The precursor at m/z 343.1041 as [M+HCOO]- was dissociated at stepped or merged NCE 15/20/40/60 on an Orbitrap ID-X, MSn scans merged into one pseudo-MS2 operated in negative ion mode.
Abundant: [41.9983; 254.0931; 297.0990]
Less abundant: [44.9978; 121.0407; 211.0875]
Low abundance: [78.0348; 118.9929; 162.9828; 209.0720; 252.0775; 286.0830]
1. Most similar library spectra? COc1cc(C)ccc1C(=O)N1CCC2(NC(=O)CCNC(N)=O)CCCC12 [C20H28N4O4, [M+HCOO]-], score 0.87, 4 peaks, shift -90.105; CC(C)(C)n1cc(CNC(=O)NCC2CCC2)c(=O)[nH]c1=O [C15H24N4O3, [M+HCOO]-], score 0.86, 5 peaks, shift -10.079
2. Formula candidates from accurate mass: C11H19FO8 (-1.7 ppm), C7H15F5N4O3 (-1.8 ppm), C15H14N4O3 (-2.3 ppm), C7H16ClFN8O2 (-3.3 ppm); 18 CHNOPSFCl formulas within 5 ppm
3. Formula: C15H14N4O3
4. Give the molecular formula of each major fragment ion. 297.0990 C15H13N4O3-; 254.0931 C14H12N3O2-; 41.9983 CNO-
5. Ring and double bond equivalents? 11
6. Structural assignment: NC(=O)c1cccc(C(=O)NC(C(N)=O)c2ccccc2)n1
